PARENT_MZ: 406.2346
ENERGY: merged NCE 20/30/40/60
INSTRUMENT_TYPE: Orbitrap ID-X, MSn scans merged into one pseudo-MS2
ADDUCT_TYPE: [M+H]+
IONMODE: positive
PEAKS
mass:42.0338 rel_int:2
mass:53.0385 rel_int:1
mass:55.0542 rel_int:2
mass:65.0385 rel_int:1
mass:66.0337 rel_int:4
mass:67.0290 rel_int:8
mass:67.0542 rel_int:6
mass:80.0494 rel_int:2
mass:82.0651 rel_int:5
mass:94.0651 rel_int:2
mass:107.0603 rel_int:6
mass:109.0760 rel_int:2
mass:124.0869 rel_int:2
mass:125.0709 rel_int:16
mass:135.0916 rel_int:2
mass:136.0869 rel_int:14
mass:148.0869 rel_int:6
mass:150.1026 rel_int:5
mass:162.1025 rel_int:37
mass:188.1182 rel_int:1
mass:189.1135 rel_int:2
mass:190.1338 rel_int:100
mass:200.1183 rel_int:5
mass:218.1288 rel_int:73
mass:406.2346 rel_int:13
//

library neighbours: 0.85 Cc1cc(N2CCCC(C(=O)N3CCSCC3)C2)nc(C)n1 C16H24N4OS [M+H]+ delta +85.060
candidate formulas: C22H27N7O (-1.0 ppm), C16H32ClF4N5 (-2.3 ppm), C21H31N3O5 (+2.4 ppm), C18H35ClF3NO3 (+3.9 ppm); 32 CHNOPSFCl formulas within 5 ppm
formula: C22H27N7O
smiles: Cc1cc(C)nc(N2CCCC(C(=O)Nc3n[nH]c(CCc4ccccc4)n3)C2)n1
